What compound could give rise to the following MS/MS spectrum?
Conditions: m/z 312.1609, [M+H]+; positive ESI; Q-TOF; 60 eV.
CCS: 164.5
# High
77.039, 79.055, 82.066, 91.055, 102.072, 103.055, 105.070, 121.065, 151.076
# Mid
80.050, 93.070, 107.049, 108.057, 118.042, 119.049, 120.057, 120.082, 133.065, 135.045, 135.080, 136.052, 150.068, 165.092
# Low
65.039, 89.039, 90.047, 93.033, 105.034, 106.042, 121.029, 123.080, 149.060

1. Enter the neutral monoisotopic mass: 311.1533
2. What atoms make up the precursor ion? C16H23FNO4+
3. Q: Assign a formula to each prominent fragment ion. 151.076 C9H11O2+; 121.065 C8H9O+; 91.055 C7H7+
4. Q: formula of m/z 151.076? C9H11O2+
5. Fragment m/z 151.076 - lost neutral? C7H12FNO2
6. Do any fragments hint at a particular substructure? 91.055 = benzyl/tropylium
7. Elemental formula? C16H22FNO4
8. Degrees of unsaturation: 6
9. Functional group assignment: amide, alcohol, methoxy, benzene ring, pyrrolidine
10. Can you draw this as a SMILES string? COc1cc(CCC(=O)N2CC(F)CC2CO)cc(OC)c1
